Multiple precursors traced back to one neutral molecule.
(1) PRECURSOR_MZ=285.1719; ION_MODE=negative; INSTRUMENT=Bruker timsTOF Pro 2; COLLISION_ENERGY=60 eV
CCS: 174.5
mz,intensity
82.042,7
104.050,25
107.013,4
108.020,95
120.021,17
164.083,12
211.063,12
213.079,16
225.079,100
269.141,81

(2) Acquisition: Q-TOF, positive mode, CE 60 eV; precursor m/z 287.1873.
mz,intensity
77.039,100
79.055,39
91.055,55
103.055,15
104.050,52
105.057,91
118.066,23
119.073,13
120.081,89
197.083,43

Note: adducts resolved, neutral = 286.1792 from 285.1719 as [M-H]-; 286.1800 from 287.1873 as [M+H]+.
What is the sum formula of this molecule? C16H22N4O
Peak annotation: from the [M+H]+ precursor, 120.081 C8H10N+, 105.057 C7H7N+, 104.050 C7H6N+, 91.055 C7H7+, 77.039 C6H5+
Structure, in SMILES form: c1cnn(CC(C)C)c1NC(=O)c1cccc(N(C)C)c1
